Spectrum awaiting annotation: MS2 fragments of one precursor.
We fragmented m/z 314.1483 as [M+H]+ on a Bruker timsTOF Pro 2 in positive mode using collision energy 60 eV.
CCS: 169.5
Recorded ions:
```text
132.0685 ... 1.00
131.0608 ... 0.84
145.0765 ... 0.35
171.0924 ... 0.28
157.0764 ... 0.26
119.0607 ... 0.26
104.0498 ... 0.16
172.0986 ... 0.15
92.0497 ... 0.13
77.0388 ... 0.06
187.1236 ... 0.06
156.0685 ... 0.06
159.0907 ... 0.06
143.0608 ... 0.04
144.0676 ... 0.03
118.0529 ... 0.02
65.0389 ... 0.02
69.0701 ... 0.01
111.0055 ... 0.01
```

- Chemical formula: C15H18F3N3O
- Please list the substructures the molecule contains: amide; benzene ring; imidazole; trifluoromethyl
- Top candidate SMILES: CCC(C)C(NC(=O)CC(F)(F)F)c1nc2ccccc2[nH]1
